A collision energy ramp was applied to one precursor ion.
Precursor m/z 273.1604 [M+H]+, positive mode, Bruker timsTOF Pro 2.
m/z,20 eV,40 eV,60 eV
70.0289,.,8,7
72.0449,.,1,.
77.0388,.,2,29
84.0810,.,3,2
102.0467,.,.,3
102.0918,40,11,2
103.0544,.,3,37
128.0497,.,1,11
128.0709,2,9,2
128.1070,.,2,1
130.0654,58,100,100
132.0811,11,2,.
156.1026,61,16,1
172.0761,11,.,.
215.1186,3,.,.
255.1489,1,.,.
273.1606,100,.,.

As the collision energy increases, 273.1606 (C16H21N2O2+) gives way to 130.0654 (C9H8N+) as the dominant ion.
Fragment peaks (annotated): 172.0761 C11H10NO+, 156.1026 C8H14NO2+, 132.0811 C9H10N+, 130.0654 C9H8N+, 128.0497 C9H6N+, 102.0918 C5H12NO+, 77.0388 C6H5+. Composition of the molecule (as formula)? C16H20N2O2. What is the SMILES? CC1CN(C(=O)CCn2ccc3ccccc32)CCO1.
